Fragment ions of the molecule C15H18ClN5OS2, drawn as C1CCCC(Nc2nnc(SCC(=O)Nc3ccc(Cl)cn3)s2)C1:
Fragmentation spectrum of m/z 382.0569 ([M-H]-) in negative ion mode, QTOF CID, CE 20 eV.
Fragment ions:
intense [30-100%]: 382.058 [C15H17ClN5OS2-]	308.075	240.997	213.040	200.989 [C7H6ClN2OS-]	199.981
moderate [5-30%]: 254.043 [C10H12N3OS2-]	244.961	225.985	198.974 [C7H4ClN2OS-]	182.075 [C8H12N3S-]	182.013	155.065	152.002	123.093	89.948
